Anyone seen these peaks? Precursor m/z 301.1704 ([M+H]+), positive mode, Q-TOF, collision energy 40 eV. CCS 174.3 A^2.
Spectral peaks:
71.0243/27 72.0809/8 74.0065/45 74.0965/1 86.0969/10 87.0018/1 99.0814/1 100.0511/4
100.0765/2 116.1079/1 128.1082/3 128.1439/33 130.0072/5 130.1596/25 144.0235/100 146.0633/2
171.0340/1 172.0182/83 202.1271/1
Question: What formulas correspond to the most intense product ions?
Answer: 144.0235 C4H6N3OS+; 130.1596 C8H20N+; 130.0072 C3H4N3OS+; 128.1439 C8H18N+; 128.1082 C7H14NO+; 100.0511 C3H6N3O+; 86.0969 C5H12N+; 72.0809 C4H10N+
Question: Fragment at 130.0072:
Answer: C3H4N3OS+
Question: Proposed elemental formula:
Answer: C13H24N4O2S
Question: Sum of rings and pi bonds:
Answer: 4
Question: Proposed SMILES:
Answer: c1(=O)[nH]nc(SCC(=O)N(CC(C)C)CC(C)C)n1C
